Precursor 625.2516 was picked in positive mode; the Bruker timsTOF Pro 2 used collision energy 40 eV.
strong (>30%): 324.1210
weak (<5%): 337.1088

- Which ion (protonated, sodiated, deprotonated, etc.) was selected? [2M+Na]+
- Give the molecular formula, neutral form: C17H19NO4
- Assigned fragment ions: 324.1210 C17H19NNaO4+
